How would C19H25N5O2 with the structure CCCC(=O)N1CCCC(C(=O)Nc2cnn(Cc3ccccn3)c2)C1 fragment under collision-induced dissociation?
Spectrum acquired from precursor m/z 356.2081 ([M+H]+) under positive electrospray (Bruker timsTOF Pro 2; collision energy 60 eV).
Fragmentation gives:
175.098/30% (C9H11N4+)
160.087/3% (C9H10N3+)
158.072/11% (C9H8N3+)
146.071/3% (C8H8N3+)
131.061/8%
119.061/4% (C7H7N2+)
112.077/50% (C6H10NO+)
94.065/4% (C6H8N+)
92.050/37% (C6H6N+)
84.081/100% (C5H10N+)
69.070/5% (C5H9+)
65.039/3% (C5H5+)
Collision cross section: 188.3
